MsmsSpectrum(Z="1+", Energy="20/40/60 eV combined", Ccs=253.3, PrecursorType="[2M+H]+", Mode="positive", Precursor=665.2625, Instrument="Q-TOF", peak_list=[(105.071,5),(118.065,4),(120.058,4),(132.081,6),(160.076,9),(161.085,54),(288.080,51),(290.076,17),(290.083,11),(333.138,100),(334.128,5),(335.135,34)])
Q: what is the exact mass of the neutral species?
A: 332.1292
Q: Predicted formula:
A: C18H21ClN2O2
Q: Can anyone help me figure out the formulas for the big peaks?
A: 160.076 C10H10NO+; 132.081 C9H10N+; 105.071 C8H9+
Q: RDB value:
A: 9
Q: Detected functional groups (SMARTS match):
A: amide, tertiary amine, benzene ring, aryl chloride
Q: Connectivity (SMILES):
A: C(NC(=O)COc1ccccc1Cl)c1ccc(CN(C)C)cc1
